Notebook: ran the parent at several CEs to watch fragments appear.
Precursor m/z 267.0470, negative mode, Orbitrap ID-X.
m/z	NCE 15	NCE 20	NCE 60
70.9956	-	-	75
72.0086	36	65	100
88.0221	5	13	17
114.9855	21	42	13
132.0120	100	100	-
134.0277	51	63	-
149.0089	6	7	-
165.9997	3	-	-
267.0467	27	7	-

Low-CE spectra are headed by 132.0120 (C4H6NO2S-); high-CE spectra are headed by 72.0086 (C2H2NO2-).
Precursor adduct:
[M-H]-
Peak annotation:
134.0277 C4H8NO2S-, 132.0120 C4H6NO2S-, 114.9855 C4H3O2S-, 88.0221 C3H6NS-, 72.0086 C2H2NO2-, 70.9956 C3H3S-
Give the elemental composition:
C8H16N2O4S2
What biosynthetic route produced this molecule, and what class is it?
Amino acids and Peptides > Small peptides
Structural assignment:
NC(CCSSCCC(N)C(=O)O)C(=O)O
Genus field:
Homo
